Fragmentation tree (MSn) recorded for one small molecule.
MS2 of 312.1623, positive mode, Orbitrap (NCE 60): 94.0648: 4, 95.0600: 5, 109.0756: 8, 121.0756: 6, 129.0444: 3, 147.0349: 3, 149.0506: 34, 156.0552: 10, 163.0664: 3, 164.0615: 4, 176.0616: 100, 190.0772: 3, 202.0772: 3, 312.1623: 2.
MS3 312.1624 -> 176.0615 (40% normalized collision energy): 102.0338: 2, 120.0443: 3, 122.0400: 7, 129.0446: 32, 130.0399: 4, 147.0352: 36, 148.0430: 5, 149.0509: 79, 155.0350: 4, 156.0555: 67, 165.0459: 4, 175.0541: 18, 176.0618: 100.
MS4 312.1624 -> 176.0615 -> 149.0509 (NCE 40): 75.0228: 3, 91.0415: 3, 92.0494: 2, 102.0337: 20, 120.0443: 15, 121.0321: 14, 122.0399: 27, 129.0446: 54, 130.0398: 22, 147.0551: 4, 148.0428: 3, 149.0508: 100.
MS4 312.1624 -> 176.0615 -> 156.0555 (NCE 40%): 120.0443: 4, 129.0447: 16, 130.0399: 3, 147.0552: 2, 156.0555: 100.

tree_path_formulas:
C17H19FN5+ -(C8H12N2)-> C9H7FN3+ -(CHN)-> C8H6FN2+
C17H19FN5+ -(C8H12N2)-> C9H7FN3+ -(FH)-> C9H6N3+
Adduct	[M+H]+
Formula	C17H18FN5
Smiles	Cc1[nH]ncc1C1CCN(c2ncnc3c(F)cccc23)CC1
